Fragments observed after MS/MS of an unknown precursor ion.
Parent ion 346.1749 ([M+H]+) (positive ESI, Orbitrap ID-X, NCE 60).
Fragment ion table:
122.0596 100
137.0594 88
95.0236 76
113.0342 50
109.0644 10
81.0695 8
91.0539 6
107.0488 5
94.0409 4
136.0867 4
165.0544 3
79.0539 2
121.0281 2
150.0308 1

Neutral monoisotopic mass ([M+H]+): 346.1749 - 1.0073 = 345.1676 Da
The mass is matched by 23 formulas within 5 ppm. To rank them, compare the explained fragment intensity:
C12H24N7O3P -0.6 ppm, 100%
C11H20FN9O3 +0.9 ppm, 100%
C13H24ClN7O2 -1.1 ppm, 100%
C18H23N3O4 -3.6 ppm, 100%
Fragment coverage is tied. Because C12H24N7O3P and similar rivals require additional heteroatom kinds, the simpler C18H23N3O4 is chosen (-3.6 ppm; RDBE 9).
Breaking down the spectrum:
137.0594 C8H9O2+, loss of C10H15N3O2
122.0596 C7H8NO+, loss of C11H16N2O3
109.0644 C7H9O+, loss of C11H15N3O3
107.0488 C7H7O+, loss of C11H17N3O3
95.0236 C4H3N2O+, loss of C14H21NO3
91.0539 C7H7+, loss of C11H17N3O4; benzyl/tropylium
81.0695 C6H9+, loss of C12H15N3O4
Verdict: CCC(CC)n1nccc1C(=O)NC(C(=O)OC)c1cccc(O)c1 (formula C18H23N3O4).
